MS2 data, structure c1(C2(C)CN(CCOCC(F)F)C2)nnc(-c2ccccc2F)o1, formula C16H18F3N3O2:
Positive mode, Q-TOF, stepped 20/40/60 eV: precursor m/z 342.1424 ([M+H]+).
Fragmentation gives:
122.041:126 123.027:72 138.073:160 162.072:212 177.083:240 178.092:50 205.078:999 342.143:820
CCS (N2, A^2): 178.8
